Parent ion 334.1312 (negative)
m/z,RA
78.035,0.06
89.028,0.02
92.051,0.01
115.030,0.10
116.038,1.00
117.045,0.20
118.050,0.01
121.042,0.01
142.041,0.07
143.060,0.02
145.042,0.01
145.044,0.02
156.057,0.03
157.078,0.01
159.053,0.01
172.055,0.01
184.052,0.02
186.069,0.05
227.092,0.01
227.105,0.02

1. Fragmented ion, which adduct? [M-H]-
2. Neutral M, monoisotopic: 335.1382
3. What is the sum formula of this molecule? C18H17N5O2
4. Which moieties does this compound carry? amide, benzene ring, pyridine, piperazine, pyrazole
5. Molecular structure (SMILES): c12cn[nH]c1ccc(C(=O)N1CCN(C(=O)c3ccncc3)CC1)c2
6. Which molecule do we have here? 5-[4-(pyridine-4-carbonyl)piperazine-1-carbonyl]-1H-indazole
7. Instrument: Bruker timsTOF Pro 2
8. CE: 60 eV
9. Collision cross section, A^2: 189.8
